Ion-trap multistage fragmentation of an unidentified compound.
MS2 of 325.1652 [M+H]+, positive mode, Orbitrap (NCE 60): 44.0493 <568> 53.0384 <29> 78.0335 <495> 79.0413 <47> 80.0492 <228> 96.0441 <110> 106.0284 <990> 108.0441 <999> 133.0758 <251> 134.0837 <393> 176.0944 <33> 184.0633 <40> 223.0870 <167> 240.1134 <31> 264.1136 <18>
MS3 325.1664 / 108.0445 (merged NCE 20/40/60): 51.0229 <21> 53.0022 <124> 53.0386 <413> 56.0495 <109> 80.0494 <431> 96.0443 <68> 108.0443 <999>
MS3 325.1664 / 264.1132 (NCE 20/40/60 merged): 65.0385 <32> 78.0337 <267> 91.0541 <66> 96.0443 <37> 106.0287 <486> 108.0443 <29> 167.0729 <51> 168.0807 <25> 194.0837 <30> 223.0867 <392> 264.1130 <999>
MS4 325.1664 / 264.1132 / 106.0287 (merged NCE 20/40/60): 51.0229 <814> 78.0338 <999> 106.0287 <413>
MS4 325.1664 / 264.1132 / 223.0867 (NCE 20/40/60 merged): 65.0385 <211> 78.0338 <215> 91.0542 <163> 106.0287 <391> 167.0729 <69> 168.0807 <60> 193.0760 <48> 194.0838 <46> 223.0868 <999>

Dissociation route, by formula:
C18H21N4O2+, minus C12H15N3O gives C6H6NO+
C18H21N4O2+, minus C2H7NO gives C16H14N3O+, minus C10H10N2 gives C6H4NO+
C18H21N4O2+, minus C2H7NO gives C16H14N3O+, minus C2H3N gives C14H11N2O+
{"formula": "C18H20N4O2", "smiles": "CC(N)CC(=O)Nc1ccc2c(c1)CCN2C(=O)c1cccnc1"}
